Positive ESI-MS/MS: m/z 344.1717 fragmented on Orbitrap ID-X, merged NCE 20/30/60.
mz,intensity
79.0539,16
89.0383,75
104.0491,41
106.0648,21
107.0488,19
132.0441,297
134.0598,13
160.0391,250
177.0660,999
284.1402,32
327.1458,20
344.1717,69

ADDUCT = [M+H]+
FORMULA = C17H21N5O3
GROUPS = amide; urea; benzene ring; piperidine
SMILES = Cc1noc(C2CCN(C(=O)c3ccc(CNC(N)=O)cc3)CC2)n1
